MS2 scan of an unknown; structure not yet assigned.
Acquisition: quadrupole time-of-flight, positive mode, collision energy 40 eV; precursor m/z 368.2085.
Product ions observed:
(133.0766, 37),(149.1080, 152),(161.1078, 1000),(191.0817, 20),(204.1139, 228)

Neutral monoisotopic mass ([M+H]+): 368.2085 - 1.0073 = 367.2012 Da
Of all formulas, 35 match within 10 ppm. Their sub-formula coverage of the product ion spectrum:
C20H25N5O2 +1.1 ppm, 100%
C15H26ClN9 +3.4 ppm, 100%
C18H24F3N5 +7.7 ppm, 100%
C15H23F2N9 -8.8 ppm, 100%
On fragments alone C20H25N5O2 and C15H26ClN9 are a draw. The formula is C20H25N5O2 (+1.1 ppm, RDBE 11).
The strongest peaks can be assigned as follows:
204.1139 C11H14N3O+, loss of C9H12N2O
161.1078 C10H13N2+, loss of C10H13N3O2
149.1080 C9H13N2+, loss of C11H13N3O2
133.0766 C8H9N2+, loss of C12H17N3O2
Substructures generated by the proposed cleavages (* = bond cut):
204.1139 *C(=O)NCc1ccc(N2CCCC2)nc1
161.1078 *Cc1ccc(N2CCCC2)nc1
149.1080 *c1ccc(N2CCCC2)nc1
Spectrum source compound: O=C(NCc1ccc(N2CCCC2)nc1)N1CCC(Oc2cccnc2)C1, C20H25N5O2.
Caveat: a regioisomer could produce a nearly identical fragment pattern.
